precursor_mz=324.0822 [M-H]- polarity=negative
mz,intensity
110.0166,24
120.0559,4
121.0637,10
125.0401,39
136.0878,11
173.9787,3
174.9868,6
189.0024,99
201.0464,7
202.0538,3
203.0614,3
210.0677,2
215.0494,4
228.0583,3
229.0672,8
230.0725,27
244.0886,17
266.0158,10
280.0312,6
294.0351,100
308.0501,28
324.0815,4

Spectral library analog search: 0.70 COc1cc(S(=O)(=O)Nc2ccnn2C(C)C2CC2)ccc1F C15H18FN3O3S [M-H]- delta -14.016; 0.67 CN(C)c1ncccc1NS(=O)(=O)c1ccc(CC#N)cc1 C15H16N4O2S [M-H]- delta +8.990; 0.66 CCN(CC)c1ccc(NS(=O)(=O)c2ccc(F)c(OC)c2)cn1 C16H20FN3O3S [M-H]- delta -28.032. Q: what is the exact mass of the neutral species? 325.0896. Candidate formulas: C14H16FN3O3S (-0.5 ppm), C11H20ClF4NOS (+1.4 ppm), C22H15NS (-9.4 ppm); 66 CHNOPSFCl formulas within 10 ppm. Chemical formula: C14H16FN3O3S. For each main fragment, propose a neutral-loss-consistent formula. 308.0501 C13H11FN3O3S-; 294.0351 C12H9FN3O3S-; 280.0312 C12H9FN2O3S-; 189.0024 C7H6FO3S-; 174.9868 C6H4FO3S-; 136.0878 C7H10N3-; 120.0559 C6H6N3-. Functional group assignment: methoxy; sulfonamide; benzene ring; pyridine; aryl fluoride. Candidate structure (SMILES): COc1cc(S(=O)(=O)Nc2ccc(N(C)C)nc2)ccc1F. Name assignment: N-[6-(dimethylamino)pyridin-3-yl]-4-fluoro-3-methoxybenzene-1-sulfonamide. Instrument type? Bruker timsTOF Pro 2. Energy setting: 40 eV. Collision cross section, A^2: 185.9.
